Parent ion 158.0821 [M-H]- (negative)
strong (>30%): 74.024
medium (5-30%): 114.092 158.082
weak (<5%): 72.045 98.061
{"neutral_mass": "159.0895", "formula": "C7H13NO3", "precursor_ion": "C7H12NO3-", "diagnostic_ions": "74.024 = glycinate", "class": "Carboxylic acids and derivatives / Amino acids, peptides, and analogues", "groups": "carboxylic acid; amide", "smiles": "CC(C)CC(=O)NCC(=O)O", "name": "N-Isovaleroylglycine", "reported_from": "Homo sapiens", "instrument": "Orbitrap ID-X", "collision_energy": "NCE 20"}
